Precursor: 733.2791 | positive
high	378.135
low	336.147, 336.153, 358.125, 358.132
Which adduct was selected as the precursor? [2M+Na]+
Based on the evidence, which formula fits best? C18H18FN5O2
Which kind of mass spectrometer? Bruker timsTOF Pro 2
Which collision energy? 60 eV
Collision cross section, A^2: 263.7
